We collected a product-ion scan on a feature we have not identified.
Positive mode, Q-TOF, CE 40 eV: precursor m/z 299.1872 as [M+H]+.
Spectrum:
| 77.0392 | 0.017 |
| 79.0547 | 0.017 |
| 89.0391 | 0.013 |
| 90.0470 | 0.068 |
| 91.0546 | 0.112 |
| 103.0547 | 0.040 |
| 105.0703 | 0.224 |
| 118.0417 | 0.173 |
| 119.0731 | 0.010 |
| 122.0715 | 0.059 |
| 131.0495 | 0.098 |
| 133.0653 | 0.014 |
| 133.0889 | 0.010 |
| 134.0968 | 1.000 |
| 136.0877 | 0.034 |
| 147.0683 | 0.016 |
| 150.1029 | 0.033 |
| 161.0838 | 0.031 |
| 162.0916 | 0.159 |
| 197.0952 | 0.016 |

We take [M+H]+, so the intact neutral weighs 299.1872 - 1.0073 = 298.1799 Da.
Candidates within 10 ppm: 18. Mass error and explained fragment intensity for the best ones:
C17H22N4O +1.9 ppm, 100%
C14H23FN4O2 -1.9 ppm, 95%
C15H27N2O2P -3.7 ppm, 95%
C16H27ClN2O -4.3 ppm, 84%
C10H19FN10 +7.1 ppm, 100%
Fragments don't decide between C17H22N4O and C10H19FN10 here. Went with C17H22N4O (+1.9 ppm, RDBE 9).
Given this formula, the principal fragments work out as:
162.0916 C10H12NO+, loss of C7H11N3
134.0968 C9H12N+, loss of C8H11N3O
131.0495 C9H7O+, loss of C8H16N4
122.0715 C6H8N3+, loss of C11H15NO
118.0417 C6H4N3+, loss of C11H19NO
91.0546 C7H7+, loss of C10H16N4O; benzyl/tropylium
90.0470 C7H6+, loss of C10H17N4O
Likely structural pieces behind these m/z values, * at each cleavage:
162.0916 *Cc1ccc(C(=O)N(C)C)cc1
134.0968 *c1ccc(CN(*)CC)cc1
91.0546 *Cc1ccc(*)cc1
90.0470 *Cc1ccc(*)cc1
Annotation: CCN(Cc1ccc(C(=O)N(C)C)cc1)c1nccc(C)n1, C17H22N4O
